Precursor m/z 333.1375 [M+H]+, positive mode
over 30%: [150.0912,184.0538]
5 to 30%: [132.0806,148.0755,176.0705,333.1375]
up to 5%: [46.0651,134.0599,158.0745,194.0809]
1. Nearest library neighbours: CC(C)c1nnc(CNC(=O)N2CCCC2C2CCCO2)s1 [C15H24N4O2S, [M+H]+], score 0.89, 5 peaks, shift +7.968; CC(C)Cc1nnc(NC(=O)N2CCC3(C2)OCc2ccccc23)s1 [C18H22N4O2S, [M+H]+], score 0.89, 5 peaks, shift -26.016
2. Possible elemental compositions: C16H20N4O2S (-1.4 ppm), C10H23Cl2FN6O (+2.4 ppm), C9H17FN10OS (+3.2 ppm), C13H26F2O3S2 (+3.3 ppm); 30 CHNOPSFCl formulas within 5 ppm
3. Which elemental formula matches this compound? C16H20N4O2S
4. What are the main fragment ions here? 184.0538 C7H10N3OS+, 176.0705 C10H10NO2+, 150.0912 C9H12NO+, 148.0755 C9H10NO+, 132.0806 C9H10N+
5. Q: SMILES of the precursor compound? CCCCc1nnc(NC(=O)N2CC(CO)c3ccccc32)s1
6. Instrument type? Orbitrap ID-X
7. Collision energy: 20% (normalized)
